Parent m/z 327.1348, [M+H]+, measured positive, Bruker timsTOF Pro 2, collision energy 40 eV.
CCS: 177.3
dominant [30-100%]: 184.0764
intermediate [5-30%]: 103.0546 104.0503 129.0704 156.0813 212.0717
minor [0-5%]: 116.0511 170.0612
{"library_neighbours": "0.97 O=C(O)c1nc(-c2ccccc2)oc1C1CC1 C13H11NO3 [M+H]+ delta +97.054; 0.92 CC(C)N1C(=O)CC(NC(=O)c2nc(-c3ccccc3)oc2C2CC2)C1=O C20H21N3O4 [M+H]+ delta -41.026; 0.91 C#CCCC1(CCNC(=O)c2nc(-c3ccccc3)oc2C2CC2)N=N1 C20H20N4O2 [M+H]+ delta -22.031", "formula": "C18H18N2O4", "fragments": "212.0717 C13H10NO2+; 184.0764 C12H10NO+; 156.0813 C11H10N+", "name": "(2R)-1-(5-cyclopropyl-2-phenyl-1,3-oxazole-4-carbonyl)pyrrolidine-2-carboxylic acid", "smiles": "O=C(O)C1CCCN1C(=O)c1nc(-c2ccccc2)oc1C1CC1"}
